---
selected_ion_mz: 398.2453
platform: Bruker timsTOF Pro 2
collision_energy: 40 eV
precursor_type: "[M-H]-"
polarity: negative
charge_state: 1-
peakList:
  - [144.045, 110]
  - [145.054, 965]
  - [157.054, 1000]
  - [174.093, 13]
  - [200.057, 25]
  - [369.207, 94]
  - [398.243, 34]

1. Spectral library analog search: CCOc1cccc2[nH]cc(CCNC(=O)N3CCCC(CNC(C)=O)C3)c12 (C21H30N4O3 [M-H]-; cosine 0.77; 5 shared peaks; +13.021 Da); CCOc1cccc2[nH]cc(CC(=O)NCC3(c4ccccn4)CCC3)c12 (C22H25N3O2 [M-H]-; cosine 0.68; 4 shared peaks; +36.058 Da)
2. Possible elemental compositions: C23H33N3O3 (+1.0 ppm), C15H37N5O5S (+2.6 ppm), C20H40ClF2NS (-3.1 ppm), C17H35F2N3O5 (-4.8 ppm), C18H39ClFN3OS (+9.9 ppm); 46 CHNOPSFCl formulas within 10 ppm
3. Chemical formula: C23H33N3O3
4. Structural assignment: CCOc1cccc2[nH]cc(CCNC(=O)N3CCC(OC4CCCC4)CC3)c12
5. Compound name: 4-(cyclopentyloxy)-N-[2-(4-ethoxy-1H-indol-3-yl)ethyl]piperidine-1-carboxamide
